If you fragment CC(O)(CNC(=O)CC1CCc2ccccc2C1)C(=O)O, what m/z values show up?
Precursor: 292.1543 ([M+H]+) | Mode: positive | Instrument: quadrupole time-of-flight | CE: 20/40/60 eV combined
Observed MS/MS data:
DOMINANT [> 30 %]: m/z 120.0658 [C4H10NO3+] 129.0702 [C10H9+]
INTERMEDIATE [5–30 %]: m/z 74.0605 [C3H8NO+] 127.0545 [C10H7+] 128.0623 [C10H8+]
MINOR [≤ 5 %]: m/z 292.1550 [C16H22NO4+]
